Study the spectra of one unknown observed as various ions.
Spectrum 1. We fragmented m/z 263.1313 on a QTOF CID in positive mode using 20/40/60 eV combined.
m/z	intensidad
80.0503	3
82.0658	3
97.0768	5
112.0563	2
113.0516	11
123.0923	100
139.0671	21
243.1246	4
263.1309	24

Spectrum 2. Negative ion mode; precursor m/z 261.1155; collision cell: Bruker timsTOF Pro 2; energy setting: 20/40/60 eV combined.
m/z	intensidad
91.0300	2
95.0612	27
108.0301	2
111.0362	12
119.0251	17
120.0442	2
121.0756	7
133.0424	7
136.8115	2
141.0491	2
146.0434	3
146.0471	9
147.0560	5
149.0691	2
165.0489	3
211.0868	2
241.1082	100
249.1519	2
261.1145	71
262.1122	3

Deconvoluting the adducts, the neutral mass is 262.1240 from 263.1313 as [M+H]+, 262.1228 from 261.1155 as [M-H]-.
{"formula": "C13H15FN4O", "fragments": "from the [M+H]+ precursor, 243.1246 C13H15N4O+, 139.0671 C7H8FN2+, 113.0516 C5H6FN2+, 97.0768 C5H9N2+", "smiles": "Cc1cc(C)n(C(C)C(=O)Nc2ccncc2F)n1"}
